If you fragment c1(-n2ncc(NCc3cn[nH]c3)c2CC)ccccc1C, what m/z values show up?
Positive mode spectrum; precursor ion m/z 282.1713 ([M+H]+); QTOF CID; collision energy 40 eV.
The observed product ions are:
**intense (>30%)** 81.0457 [C4H5N2+]	96.0689 [C5H8N2+]	146.0972	158.0971	185.1079 [C12H13N2+]
**moderate (5-30%)** 91.0553 [C7H7+]	95.0614 [C5H7N2+]	118.0660	143.0738	144.0817	168.0812 [C12H10N+]	169.0781 [C11H9N2+]	170.0862 [C11H10N2+]	187.1105 [C11H13N3+]	202.1345 [C12H16N3+]
CCS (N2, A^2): 170.5
